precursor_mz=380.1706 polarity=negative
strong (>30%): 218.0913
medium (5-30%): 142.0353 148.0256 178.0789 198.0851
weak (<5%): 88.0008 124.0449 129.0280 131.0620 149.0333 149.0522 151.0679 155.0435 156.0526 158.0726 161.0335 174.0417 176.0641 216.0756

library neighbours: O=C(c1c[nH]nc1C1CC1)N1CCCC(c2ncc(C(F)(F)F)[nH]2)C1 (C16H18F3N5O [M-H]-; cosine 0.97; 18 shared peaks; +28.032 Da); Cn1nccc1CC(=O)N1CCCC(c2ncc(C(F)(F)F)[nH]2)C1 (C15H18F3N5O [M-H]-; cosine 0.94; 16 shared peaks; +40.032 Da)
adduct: [M-H]-
formula: C18H22F3N5O
fragments: 218.0913 C9H11F3N3-; 198.0851 C9H10F2N3-; 178.0789 C9H9FN3-
smiles: Cc1cc(CNC(=O)N2CCCC(c3ncc(C(F)(F)F)[nH]3)C2)cc(C)n1
instrument: Bruker timsTOF Pro 2
collision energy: 60 eV
ccs: 188.4
